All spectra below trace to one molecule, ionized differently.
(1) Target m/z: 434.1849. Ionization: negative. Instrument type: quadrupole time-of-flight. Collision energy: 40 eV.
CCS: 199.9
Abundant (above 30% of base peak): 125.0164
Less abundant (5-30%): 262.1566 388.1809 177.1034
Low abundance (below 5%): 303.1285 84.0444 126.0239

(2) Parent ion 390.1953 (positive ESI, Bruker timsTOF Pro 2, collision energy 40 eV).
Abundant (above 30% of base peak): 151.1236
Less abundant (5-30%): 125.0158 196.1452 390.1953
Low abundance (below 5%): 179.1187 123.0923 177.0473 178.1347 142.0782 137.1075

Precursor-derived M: 389.1867 from 434.1849 as [M+HCOO]-, 389.1880 from 390.1953 as [M+H]+.
1. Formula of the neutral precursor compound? C21H28ClN3O2
2. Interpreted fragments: from the [M+H]+ precursor, 196.1452 C10H18N3O+; 179.1187 C10H15N2O+; 151.1236 C9H15N2+; 125.0158 C7H6Cl+; 123.0923 C7H11N2+
3. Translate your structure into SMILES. C(C)c1c(CC(=O)NC2(Cc3ccc(Cl)cc3)CCOC2)c(CC)nn1C
